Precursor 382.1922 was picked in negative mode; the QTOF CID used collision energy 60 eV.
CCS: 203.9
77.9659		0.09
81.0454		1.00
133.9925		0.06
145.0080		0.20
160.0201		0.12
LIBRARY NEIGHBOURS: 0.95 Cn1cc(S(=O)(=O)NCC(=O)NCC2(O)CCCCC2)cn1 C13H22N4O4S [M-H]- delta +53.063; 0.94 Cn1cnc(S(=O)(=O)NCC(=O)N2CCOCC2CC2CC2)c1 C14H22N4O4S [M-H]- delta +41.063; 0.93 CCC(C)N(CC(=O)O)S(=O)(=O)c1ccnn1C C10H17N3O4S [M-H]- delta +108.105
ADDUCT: [M-H]-
CANDIDATE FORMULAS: C17H29N5O3S (+1.0 ppm), C19H30ClF4N (-2.1 ppm), C13H29N5O8 (-5.6 ppm), C14H25N9O4 (-9.1 ppm); 53 CHNOPSFCl formulas within 10 ppm
FORMULA: C17H29N5O3S
GROUPS: amide, tertiary amine, sulfonamide, piperidine, pyrazole
NAME: N-[1-(cyclopentylmethyl)piperidin-4-yl]-2-(1-methyl-1H-pyrazole-4-sulfonamido)acetamide
SMILES: Cn1cc(S(=O)(=O)NCC(=O)NC2CCN(CC3CCCC3)CC2)cn1
